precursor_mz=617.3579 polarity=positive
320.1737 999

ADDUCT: [2M+Na]+
FORMULA: C18H23N3O
INSTRUMENT: Bruker timsTOF Pro 2
COLLISION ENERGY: 20/40/60 eV combined
CCS: 268.7
